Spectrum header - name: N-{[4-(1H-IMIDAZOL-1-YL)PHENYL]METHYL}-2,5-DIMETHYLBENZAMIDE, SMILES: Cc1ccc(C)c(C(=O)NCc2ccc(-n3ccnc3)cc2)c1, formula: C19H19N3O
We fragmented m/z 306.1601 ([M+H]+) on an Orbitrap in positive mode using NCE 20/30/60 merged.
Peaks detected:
- 79.0539(5.4) C6H7+
- 105.0697(100.0) C8H9+
- 130.0647(6.5) C9H8N+
- 157.0755(14.7) C10H9N2+
- 158.0834(15.4) C10H10N2+
- 185.0711(8.6) C11H9N2O+
- 289.1353(8.1)
- 306.1602(48.6) C19H20N3O+
